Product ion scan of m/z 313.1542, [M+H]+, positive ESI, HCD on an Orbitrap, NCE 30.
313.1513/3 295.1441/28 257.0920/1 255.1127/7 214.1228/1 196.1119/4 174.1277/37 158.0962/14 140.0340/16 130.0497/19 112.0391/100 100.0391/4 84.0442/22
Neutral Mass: 312.1474
Candidate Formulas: C18H20N2O3 (-1.5 ppm), C10H22ClFN6O2 (-2.4 ppm), C11H17FN8O2 (+3.4 ppm), C12H26Cl2N4O (-4.6 ppm), C11H25FN4OS2 (+4.9 ppm); 19 CHNOPSFCl formulas within 5 ppm
Formula: C18H20N2O3
Smiles: CC1=CC(C)(C)N(C(=O)CN2C(=O)CCC2=O)c2ccccc21
